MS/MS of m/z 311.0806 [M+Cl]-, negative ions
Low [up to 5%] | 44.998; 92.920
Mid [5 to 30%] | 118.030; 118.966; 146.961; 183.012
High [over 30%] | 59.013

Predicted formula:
C14H16N2O4
Can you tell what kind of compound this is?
1-benzopyrans
Structure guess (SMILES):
CC(=O)N(O)C1c2cc(C#N)ccc2OC(C)(C)C1O
Instrument:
Orbitrap ID-X
CE:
NCE 60%
